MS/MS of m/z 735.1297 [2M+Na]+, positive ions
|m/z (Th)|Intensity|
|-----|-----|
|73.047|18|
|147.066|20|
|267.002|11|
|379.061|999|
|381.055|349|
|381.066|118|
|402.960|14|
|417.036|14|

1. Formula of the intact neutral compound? C14H17ClN4O3S
2. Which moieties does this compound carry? sulfonamide; benzene ring; aryl chloride
3. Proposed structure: Cc1ccc(S(=O)(=O)NCC2CCOC2c2ncn[nH]2)c(Cl)c1
4. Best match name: 2-chloro-4-methyl-N-{[(2S,3S)-2-(1H-1,2,4-triazol-5-yl)oxolan-3-yl]methyl}benzene-1-sulfonamide
5. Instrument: Bruker timsTOF Pro 2
6. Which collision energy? 60 eV
7. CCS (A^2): 250.8
